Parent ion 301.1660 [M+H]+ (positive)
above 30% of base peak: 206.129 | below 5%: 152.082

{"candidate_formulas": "C16H20N4O2 (+0.3 ppm), C11H23F3N4S (-2.8 ppm), C11H20F4N4O (+4.7 ppm); 13 CHNOPSFCl formulas within 5 ppm", "formula": "C16H20N4O2", "smiles": "Cn1ccnc(N2CCCC(COc3ccncc3)C2)c1=O", "instrument": "Orbitrap ID-X", "collision_energy": "NCE 20%"}
